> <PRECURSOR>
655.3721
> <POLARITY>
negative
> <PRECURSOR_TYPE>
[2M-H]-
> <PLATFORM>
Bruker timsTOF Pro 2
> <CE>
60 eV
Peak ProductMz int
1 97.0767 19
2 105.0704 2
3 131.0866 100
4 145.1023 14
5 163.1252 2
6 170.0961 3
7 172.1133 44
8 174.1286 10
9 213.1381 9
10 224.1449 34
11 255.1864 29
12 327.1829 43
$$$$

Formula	C18H24N4O2
Precursor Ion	C36H47N8O4-
Fragments	327.1829 C18H23N4O2-; 174.1286 C12H16N-; 172.1133 C12H14N-; 145.1023 C11H13-; 131.0866 C10H11-
Groups	carboxylic acid, tertiary amine, benzene ring, pyrrolidine
Smiles	Cc1ccccc1C1CC(C)N(CCc2cn(CC(=O)O)nn2)C1
Name	2-(4-{2-[2-methyl-4-(2-methylphenyl)pyrrolidin-1-yl]ethyl}-1H-1,2,3-triazol-1-yl)acetic acid
